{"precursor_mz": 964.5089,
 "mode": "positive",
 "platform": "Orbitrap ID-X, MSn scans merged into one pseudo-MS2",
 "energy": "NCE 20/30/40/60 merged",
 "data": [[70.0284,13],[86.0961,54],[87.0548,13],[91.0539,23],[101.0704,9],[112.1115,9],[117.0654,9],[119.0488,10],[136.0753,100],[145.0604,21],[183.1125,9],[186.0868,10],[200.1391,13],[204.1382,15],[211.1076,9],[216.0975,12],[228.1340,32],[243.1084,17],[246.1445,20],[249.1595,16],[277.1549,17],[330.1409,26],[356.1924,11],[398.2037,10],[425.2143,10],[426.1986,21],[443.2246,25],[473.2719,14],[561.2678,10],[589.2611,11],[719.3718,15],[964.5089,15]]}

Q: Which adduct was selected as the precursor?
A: [M+H]+
Q: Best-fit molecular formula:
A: C43H69N11O14
Q: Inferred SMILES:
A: CC(C)CC(NC(=O)C(CC(N)=O)NC(=O)C(CC(C)C)NC(=O)C(CC(N)=O)NC(=O)C(C)NC(=O)CNC(=O)C(CO)NC(=O)C(CC(C)C)NC(=O)C(N)Cc1ccc(O)cc1)C(=O)O
Q: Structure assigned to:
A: Carcinoembryonic Antigen CEA
